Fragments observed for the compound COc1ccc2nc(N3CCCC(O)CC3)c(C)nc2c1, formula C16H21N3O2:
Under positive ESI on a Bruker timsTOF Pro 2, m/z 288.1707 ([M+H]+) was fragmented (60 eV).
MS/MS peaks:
77.0395 146 C6H5+
102.0347 121
104.0501 85
105.0580 140
117.0214 293
119.0610 57
131.0610 194 C8H7N2+
132.0688 999 C8H8N2+
144.0684 49 C9H8N2+
147.0796 70
148.0634 51
158.0481 59 C9H6N2O+
159.0822 60
160.0632 300 C9H8N2O+
171.0798 84
173.0727 344 C10H9N2O+
175.0856 156 C10H11N2O+
200.0838 61 C11H10N3O+
214.0978 60 C12H12N3O+
CCS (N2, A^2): 168.3
